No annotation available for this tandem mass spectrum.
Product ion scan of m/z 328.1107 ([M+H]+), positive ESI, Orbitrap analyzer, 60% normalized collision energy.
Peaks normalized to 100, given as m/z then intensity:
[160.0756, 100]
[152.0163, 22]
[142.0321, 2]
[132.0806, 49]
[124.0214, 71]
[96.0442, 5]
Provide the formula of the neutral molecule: C17H17N3O2S. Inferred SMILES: O=C(CSc1ccccn1)NCc1ccc2c(c1)CCC(=O)N2. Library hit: N-[(2-oxo-1,2,3,4-tetrahydroquinolin-6-yl)methyl]-2-(pyridin-2-ylsulfanyl)acetamide.
